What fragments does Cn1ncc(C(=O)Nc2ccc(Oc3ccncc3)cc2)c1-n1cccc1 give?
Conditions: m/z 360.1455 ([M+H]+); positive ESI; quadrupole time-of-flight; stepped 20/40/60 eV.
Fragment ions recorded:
79.0420, 12 <C5H5N+> | 96.0447, 11 <C5H6NO+> | 119.0609, 3 | 174.0667, 31 <C9H8N3O+> | 185.0711, 3 <C11H9N2O+> | 186.0788, 4 | 187.0868, 11 <C11H11N2O+> | 188.0708, 3 | 213.0664, 16 <C12H9N2O2+> | 360.1464, 100 <C20H18N5O2+>
CCS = 198.2
